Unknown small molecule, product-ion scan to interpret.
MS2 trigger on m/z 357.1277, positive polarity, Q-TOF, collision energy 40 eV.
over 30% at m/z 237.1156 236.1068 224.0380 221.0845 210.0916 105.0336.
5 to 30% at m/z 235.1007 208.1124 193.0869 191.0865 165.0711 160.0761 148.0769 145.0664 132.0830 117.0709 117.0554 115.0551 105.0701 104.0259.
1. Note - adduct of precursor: [M+H]+
2. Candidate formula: C19H20N2O3S
3. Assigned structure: O=C(c1cccc(S(=O)(=O)NC2CC2)c1)N1CCc2ccccc2C1
